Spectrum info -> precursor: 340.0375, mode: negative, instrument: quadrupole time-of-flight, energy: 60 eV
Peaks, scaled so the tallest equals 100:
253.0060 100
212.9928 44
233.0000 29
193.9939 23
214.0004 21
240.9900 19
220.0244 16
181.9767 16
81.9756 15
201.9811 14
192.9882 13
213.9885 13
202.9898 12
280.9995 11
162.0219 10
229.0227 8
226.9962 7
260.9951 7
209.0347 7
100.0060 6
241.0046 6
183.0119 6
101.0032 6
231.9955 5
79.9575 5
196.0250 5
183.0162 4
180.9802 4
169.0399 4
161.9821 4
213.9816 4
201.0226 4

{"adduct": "[M-H]-", "formula": "C14H10F3N3O2S", "smiles": "Cc1ccc(-c2cc(C(F)(F)F)c(C#N)c(SCC(N)=O)n2)o1"}
